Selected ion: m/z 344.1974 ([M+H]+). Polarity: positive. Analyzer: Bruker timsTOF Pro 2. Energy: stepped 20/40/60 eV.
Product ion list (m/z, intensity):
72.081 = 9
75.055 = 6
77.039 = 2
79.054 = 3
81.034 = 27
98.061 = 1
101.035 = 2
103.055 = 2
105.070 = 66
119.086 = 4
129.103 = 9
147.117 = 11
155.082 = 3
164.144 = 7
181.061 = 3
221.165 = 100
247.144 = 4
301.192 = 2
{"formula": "C19H25N3O3", "smiles": "Cc1ccccc1C(C)(C)CNC(=O)CNC(=O)NCc1ccco1", "name": "2-({[(furan-2-yl)methyl]carbamoyl}amino)-N-[2-methyl-2-(2-methylphenyl)propyl]acetamide"}
